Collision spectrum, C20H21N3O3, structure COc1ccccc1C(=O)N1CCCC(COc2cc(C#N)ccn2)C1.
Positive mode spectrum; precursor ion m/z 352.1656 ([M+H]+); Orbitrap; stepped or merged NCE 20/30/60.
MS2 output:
+ <5%: [352.1653 [C20H22N3O3+]; 79.0538 [C6H7+]; 105.0443 [C6H5N2+]]
++ 5-30%: [95.0487 [C6H7O+]]
+++ >30%: [135.0437 [C8H7O2+]; 232.1333 [C14H18NO2+]]
